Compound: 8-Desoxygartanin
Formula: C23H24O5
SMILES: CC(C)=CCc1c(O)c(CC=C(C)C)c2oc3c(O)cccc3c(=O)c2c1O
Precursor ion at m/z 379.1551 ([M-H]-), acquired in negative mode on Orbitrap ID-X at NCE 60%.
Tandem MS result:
>30%: 281.044 / 321.076 / 335.092
5-30%: 269.044 [C15H9O5-] / 309.076 [C18H13O5-] / 323.091 [C19H15O5-] / 363.123 [C22H19O5-] / 379.154 [C23H23O5-]
